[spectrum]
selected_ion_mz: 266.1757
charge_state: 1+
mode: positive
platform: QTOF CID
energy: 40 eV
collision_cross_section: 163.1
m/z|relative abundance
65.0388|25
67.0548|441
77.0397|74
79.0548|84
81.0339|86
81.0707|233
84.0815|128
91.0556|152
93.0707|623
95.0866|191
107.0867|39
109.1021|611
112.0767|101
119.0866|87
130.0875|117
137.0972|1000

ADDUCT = [M+H]+
NEUTRAL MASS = 265.1678
PRECURSOR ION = C15H24NO3+
FRAGMENTS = 137.0972 C9H13O+, 109.1021 C8H13+, 93.0707 C7H9+, 81.0707 C6H9+, 67.0548 C5H7+
DIAGNOSTIC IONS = 84.0815 = tetrahydropyridinium (piperidine type)
FORMULA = C15H23NO3
RDBE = 5
GROUPS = carboxylic acid; amide; piperidine
SMILES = C1CCN(C(=O)C=C2CCC(C)CC2)CC1C(=O)O
